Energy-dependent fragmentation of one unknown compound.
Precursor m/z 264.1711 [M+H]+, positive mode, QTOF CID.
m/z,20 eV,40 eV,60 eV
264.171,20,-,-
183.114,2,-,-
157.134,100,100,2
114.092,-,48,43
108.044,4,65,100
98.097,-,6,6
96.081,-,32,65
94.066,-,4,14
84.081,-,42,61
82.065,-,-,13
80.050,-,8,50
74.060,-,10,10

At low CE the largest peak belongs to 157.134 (C8H17N2O+); by high CE, 108.044 (C6H6NO+) is largest.
Fragment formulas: 157.134 C8H17N2O+; 114.092 C6H12NO+; 108.044 C6H6NO+; 96.081 C6H10N+; 94.066 C6H8N+; 84.081 C5H10N+; 82.065 C5H8N+; 80.050 C5H6N+
Which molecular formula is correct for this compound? C14H21N3O2
What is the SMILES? Cc1cc[nH]c1C(=O)N1CCOC2CCN(C)CC21
